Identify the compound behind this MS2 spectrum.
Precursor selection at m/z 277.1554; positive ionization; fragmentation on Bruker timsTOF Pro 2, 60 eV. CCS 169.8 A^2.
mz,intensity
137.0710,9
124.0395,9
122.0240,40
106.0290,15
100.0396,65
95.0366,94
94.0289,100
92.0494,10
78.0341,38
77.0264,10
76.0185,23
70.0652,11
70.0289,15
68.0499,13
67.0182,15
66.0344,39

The [M+H]+ assignment implies a neutral mass of 277.1554 - 1.0073 = 276.1481 Da.
14 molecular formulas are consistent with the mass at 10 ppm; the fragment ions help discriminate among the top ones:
C15H20N2O3 +2.6 ppm, 100%
C9H21N6O2P +6.4 ppm, 85%
C8H17FN8O2 +8.2 ppm, 85%
With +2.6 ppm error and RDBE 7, C15H20N2O3 fits the fragments better than the alternatives.
Fragment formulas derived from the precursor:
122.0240 C6H4NO2+, loss of C9H17NO
100.0396 C4H6NO2+, loss of C11H15NO
95.0366 C5H5NO+, loss of C10H16NO2
94.0289 C5H4NO+, loss of C10H17NO2
78.0341 C5H4N+, loss of C10H17NO3
76.0185 C5H2N+, loss of C10H19NO3
66.0344 C4H4N+, loss of C11H17NO3
Proposed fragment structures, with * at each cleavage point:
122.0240 *Oc1cc(C(*)=O)ccn1
94.0289 *Oc1cc(*)ccn1
78.0341 *c1ccnc(*)c1
76.0185 *c1ccnc(*)c1
Record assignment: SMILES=COC1CCN(C(=O)c2ccnc(OC3CCC3)c2)C1; formula=C15H20N2O3
